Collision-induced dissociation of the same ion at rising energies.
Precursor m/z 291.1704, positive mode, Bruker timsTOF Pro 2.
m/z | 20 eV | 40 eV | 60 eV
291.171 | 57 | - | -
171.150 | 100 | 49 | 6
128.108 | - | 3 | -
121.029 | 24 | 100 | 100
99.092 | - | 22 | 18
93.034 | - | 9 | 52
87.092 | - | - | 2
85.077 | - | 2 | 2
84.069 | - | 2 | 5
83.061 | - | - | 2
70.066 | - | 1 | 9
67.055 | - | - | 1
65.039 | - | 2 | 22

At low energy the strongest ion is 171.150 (C9H19N2O+), but at high energy 121.029 (C7H5O2+) outgrows it.
adduct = [M+H]+
fragments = 171.150 C9H19N2O+; 121.029 C7H5O2+; 99.092 C5H11N2+; 93.034 C6H5O+; 65.039 C5H5+
formula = C16H22N2O3
smiles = O=C(c1ccccc1O)N1CCN(CC2CCOC2)CC1
